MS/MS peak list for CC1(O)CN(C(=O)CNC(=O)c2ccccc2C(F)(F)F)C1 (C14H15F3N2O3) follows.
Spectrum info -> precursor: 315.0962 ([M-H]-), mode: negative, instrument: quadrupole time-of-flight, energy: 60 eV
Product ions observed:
> 68.9958 13 CF3-
> 95.0614 13 C5H7N2-
> 105.0152 7
> 112.0269 5 C4H4N2O2-
> 113.0353 2 C4H5N2O2-
> 124.0193 11
> 132.0253 2
> 144.0256 6
> 145.0275 100 C7H4F3-
> 162.0342 2
Ion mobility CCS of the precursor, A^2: 175.4
